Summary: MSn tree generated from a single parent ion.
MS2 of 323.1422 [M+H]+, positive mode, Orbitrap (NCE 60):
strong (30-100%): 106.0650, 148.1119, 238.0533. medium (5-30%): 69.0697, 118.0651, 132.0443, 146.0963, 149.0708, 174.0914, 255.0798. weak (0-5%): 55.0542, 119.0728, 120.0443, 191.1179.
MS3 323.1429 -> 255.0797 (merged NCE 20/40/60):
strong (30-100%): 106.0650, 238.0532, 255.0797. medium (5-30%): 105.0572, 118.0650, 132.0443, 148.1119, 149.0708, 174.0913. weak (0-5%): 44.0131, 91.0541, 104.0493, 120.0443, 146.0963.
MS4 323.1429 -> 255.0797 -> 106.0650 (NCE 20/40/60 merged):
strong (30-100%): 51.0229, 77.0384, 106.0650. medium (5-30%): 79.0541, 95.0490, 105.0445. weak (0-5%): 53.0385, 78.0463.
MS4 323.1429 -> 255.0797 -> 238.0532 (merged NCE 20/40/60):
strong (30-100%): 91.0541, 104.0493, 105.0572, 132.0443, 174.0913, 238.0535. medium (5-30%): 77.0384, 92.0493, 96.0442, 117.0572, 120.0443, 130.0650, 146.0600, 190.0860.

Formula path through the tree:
C16H23N2O3S+ -(C5H8)-> C11H15N2O3S+ -(C4H7NO3S)-> C7H8N+
C16H23N2O3S+ -(C5H8)-> C11H15N2O3S+ -(H3N)-> C11H12NO3S+
Determine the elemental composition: C16H22N2O3S. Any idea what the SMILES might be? O=C(NC1CCCC1)c1ccc(N2CCCCS2(=O)=O)cc1.
